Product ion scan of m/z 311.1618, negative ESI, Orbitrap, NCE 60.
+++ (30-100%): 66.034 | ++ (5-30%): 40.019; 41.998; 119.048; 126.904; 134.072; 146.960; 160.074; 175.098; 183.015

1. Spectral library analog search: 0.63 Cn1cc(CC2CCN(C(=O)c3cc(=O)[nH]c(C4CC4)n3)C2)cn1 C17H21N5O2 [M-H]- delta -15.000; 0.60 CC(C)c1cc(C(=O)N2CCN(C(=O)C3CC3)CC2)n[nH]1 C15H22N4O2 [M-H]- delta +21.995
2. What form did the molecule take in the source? [M-H]-
3. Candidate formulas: C11H20F4N6 (+1.7 ppm), C13H26F2N2O2S (+2.5 ppm), C16H20N6O (-2.5 ppm); 16 CHNOPSFCl formulas within 5 ppm
4. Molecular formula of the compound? C16H20N6O
5. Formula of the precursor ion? C16H19N6O-
6. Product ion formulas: 175.098 C9H11N4-; 66.034 C4H4N-; 40.019 C2H2N-
7. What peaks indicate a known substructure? 41.998 = cyanate
8. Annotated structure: Cc1nn(C)c(C)c1-c1cc(C(=O)NCCn2cccc2)[nH]n1
